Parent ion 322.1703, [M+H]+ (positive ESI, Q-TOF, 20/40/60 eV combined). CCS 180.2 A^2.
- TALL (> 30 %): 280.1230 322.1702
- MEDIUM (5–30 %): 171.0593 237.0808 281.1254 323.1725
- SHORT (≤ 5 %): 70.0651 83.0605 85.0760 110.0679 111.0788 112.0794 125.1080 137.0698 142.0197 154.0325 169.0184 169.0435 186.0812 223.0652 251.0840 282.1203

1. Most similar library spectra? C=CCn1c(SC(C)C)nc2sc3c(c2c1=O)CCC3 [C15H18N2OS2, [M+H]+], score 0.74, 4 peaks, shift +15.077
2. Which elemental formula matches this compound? C15H23N5OS
3. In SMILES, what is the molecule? CCCc1cc(=O)n2nc(N3CCN(C(C)C)CC3)sc2n1
